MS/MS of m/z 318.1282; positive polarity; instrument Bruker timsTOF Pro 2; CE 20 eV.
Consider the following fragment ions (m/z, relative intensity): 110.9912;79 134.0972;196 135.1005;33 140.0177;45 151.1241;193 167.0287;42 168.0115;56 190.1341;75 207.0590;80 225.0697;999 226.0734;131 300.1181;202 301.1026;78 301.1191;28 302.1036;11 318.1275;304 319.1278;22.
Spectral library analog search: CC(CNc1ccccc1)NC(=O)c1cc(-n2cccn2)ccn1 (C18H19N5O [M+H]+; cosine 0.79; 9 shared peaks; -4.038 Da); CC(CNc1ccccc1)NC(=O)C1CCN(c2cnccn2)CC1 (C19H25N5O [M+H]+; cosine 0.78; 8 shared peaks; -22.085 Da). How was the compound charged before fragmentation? [M+H]+. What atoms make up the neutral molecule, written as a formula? C16H19N3O2S. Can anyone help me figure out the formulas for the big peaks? 300.1181 C16H18N3OS+; 225.0697 C10H13N2O2S+; 207.0590 C10H11N2OS+; 151.1241 C9H15N2+; 134.0972 C9H12N+. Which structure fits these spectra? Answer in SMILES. CC(CNc1ccccc1)NC(=O)CNC(=O)c1ccsc1.
